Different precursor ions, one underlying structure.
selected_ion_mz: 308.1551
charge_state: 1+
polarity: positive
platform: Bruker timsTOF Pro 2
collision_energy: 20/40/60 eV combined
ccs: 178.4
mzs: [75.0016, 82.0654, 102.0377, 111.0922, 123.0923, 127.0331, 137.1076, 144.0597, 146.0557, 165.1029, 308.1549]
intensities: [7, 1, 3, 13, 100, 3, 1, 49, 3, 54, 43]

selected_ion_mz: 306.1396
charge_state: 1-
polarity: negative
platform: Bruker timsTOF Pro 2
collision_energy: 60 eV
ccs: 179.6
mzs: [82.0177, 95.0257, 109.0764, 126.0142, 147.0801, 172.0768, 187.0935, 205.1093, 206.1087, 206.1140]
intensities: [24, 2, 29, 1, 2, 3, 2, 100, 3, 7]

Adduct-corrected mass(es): 307.1478 from 308.1551 as [M+H]+, 307.1469 from 306.1396 as [M-H]-.
- Give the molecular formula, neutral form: C14H21N5OS
- Label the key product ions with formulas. from the [M+H]+ precursor, 165.1029 C9H13N2O+; 144.0597 C5H10N3S+; 123.0923 C7H11N2+; 111.0922 C6H11N2+
- Best-matching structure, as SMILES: Cc1nn(C)c(C)c1CCC(=O)Nc1nnc(C(C)C)s1
